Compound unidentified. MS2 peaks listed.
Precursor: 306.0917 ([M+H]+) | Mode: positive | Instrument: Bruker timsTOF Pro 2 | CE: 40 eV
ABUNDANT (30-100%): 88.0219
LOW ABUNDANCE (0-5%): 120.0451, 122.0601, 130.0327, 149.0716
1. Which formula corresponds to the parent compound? C14H15N3O3S
2. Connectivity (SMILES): COc1ccccc1-c1noc(C2CSCN2C(C)=O)n1
